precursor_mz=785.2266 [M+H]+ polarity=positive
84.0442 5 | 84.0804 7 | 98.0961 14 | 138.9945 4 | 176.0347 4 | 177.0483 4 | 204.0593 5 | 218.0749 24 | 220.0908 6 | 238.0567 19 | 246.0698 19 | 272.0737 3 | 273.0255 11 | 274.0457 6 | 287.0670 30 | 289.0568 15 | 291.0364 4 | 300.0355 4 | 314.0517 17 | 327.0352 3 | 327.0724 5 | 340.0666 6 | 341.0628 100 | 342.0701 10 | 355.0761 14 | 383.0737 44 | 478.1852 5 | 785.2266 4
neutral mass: 784.2194
formula: C38H37ClN8O7S
diagnostic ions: 84.0804 = tetrahydropyridinium (piperidine type)
smiles: Cc1sc2c(c1C)C(c1ccc(Cl)cc1)=NC(CC(=O)NCCCCNC(=O)COc1cccc3c1C(=O)N(C1CCC(=O)NC1=O)C3=O)c1nnc(C)n1-2
name: dBET1
instrument: Orbitrap ID-X
collision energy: NCE 20/45/60 merged
